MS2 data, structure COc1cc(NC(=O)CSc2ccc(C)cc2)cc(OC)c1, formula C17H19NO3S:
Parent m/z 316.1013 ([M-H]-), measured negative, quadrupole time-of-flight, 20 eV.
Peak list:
STRONG (above 30% of base peak)	123.0272 [C7H7S-] / 137.0435 [C8H9S-] / 163.0225 [C9H7OS-] / 316.1020 [C17H18NO3S-]
MEDIUM (5-30%)	152.0717 [C8H10NO2-] / 153.0380 [C8H9OS-] / 169.0317 / 183.0479 / 209.0275 [C10H9O3S-]
Ion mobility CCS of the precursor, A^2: 183.4
